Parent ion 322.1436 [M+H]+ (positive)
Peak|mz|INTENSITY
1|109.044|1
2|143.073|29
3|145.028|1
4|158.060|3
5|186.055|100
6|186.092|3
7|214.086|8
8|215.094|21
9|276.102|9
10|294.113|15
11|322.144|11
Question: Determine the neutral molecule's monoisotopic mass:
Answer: 321.1365
Question: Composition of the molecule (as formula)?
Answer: C20H19NO3
Question: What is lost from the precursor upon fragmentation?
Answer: C2H4 (ethylene) to 294.113; C2H6O (ethanol) to 276.102
Question: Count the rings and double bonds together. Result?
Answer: 12
Question: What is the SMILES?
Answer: CCOC(=O)c1cc2ccccc2nc1COc1ccccc1C
Question: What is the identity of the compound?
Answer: ethyl 2-[(2-methylphenoxy)methyl]quinoline-3-carboxylate
Question: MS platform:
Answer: Orbitrap ID-X
Question: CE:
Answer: NCE 30%
